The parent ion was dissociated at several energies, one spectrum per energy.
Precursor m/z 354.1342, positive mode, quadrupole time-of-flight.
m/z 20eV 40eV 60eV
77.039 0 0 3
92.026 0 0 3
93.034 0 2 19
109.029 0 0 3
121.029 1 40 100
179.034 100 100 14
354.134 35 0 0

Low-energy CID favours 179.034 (C9H7O4+), whereas high-energy CID favours 121.029 (C7H5O2+).
Q: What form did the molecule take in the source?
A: [M+H]+
Q: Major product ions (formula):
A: 179.034 C9H7O4+, 121.029 C7H5O2+, 93.034 C6H5O+
Q: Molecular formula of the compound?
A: C20H19NO5
Q: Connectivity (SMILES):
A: O=C(O)COc1ccc(C(=O)N2CCC3(C2)OCc2ccccc23)cc1
